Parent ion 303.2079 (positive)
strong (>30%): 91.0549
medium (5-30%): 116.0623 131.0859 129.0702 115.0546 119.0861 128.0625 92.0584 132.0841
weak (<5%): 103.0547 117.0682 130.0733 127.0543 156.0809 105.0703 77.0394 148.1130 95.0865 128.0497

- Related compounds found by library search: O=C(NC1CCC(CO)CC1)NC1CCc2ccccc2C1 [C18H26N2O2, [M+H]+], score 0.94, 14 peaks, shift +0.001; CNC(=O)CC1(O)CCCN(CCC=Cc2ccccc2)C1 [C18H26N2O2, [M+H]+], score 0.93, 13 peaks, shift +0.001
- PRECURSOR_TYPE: [M+H]+
- Which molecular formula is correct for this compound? C18H26N2O2
- Give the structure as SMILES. O=C(NC1CCCC1CCO)N1CCc2ccccc2CC1
- Instrument: Bruker timsTOF Pro 2
- CE: 60 eV
